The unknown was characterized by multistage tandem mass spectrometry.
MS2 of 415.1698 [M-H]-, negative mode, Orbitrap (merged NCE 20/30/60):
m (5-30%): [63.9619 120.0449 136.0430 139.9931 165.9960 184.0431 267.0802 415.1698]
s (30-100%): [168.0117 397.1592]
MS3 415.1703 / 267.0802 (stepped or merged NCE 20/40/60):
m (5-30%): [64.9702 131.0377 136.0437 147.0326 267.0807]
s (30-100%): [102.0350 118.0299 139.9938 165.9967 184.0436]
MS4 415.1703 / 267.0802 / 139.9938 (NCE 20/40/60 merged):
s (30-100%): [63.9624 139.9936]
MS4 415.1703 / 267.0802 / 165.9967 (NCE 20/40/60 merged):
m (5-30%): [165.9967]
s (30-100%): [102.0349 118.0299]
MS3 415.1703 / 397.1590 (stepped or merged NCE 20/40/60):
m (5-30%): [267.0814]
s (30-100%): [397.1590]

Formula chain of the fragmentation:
C22H27N2O4S-, minus C10H12O gives C12H15N2O3S-, minus C6H11N2O gives C6H4O2S-
C22H27N2O4S-, minus C10H12O gives C12H15N2O3S-, minus C5H11NO gives C7H4NO2S-
C22H27N2O4S-, minus H2O gives C22H25N2O3S-
formula: C22H28N2O4S
smiles: CCN(CC)S(=O)(=O)c1ccc(CNC(=O)C2(O)CCc3ccccc3C2)cc1
name: N-{[4-(diethylsulfamoyl)phenyl]methyl}-2-hydroxy-1,2,3,4-tetrahydronaphthalene-2-carboxamide
